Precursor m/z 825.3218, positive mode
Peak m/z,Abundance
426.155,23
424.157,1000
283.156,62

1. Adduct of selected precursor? [2M+Na]+
2. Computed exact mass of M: 401.1661
3. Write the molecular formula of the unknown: C22H27NO4S
4. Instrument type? Bruker timsTOF Pro 2
5. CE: 60 eV
6. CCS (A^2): 289.8
